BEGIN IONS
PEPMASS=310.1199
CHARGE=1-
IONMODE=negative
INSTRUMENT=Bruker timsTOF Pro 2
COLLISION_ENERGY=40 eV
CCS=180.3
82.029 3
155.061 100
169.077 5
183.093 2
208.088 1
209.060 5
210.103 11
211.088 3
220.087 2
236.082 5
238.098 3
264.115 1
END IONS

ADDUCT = [M-H]-
CANDIDATE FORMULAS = C9H19ClFN7O2 (-0.3 ppm), C17H17N3O3 (+0.6 ppm), C14H18FN3O4 (-3.1 ppm), C13H13N9O (+9.2 ppm); 38 CHNOPSFCl formulas within 10 ppm
FORMULA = C17H17N3O3
PRECURSOR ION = C17H16N3O3-
FRAGMENTS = 238.098 C14H12N3O-; 236.082 C14H10N3O-; 210.103 C13H12N3-; 155.061 C10H7N2-; 82.029 C4H4NO-
SMILES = O=C(O)CN(C(=O)c1cnc(-c2ccccc2)nc1)C1CCC1
